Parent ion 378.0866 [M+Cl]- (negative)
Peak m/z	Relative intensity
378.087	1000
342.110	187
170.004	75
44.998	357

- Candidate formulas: C23H15F2N (-0.2 ppm), C12H20F3N3O3S (-1.6 ppm), C14H18FN3O6 (-2.2 ppm), C18H13N7O (-2.8 ppm); 32 CHNOPSFCl formulas within 5 ppm
- Formula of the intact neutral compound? C12H20F3N3O3S
- Which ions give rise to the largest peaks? 342.110 C12H19F3N3O3S-
- Identify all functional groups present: sulfone; tertiary amine; urea; pyrrolidine; trifluoromethyl
- Structure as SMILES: O=C(NCC1CCN(CC(F)(F)F)C1)N1CCS(=O)(=O)CC1
- Which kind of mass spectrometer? Orbitrap ID-X
- CE: 20% (normalized)
